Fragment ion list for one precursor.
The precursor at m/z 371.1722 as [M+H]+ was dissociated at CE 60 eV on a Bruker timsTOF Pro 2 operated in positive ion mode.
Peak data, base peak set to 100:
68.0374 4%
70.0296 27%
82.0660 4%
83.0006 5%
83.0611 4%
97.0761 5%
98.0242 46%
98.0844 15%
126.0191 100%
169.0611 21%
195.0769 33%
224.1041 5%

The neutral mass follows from [M+H]+ as 371.1722 - 1.0073 = 370.1649 Da.
Entry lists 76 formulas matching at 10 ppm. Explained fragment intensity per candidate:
C12H22N10O2S +0.4 ppm, 100%
C16H23FN4O5 -0.9 ppm, 100%
C19H22N4O4 +2.2 ppm, 100%
C17H27N2O5P -2.3 ppm, 100%
Parsimony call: C19H22N4O4 (+2.2 ppm, RDBE 11) beats C12H22N10O2S, which covers the fragments equally but needs more heteroatom kinds.
Fragment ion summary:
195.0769 C9H11N2O3+, loss of C10H12N2O
169.0611 C7H9N2O3+, loss of C12H14N2O
126.0191 C5H4NO3+, loss of C14H19N3O
98.0844 C5H10N2+, loss of C14H13N2O4
98.0242 C4H4NO2+, loss of C15H19N3O2
83.0006 C3HNO2+, loss of C16H22N3O2
70.0296 C3H4NO+, loss of C16H19N3O3
Structural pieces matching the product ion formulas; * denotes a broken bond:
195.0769 *CCN(CC*)C(=O)c1cc(OC)no1
126.0191 *C(=O)c1cc(OC)no1
98.0844 *CN1CCN(*)CC1
98.0242 *c1cc(OC)no1
Spectrum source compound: COc1cc(C(=O)N2CCN(CC(=O)N3CCc4ccccc43)CC2)on1, C19H22N4O4.
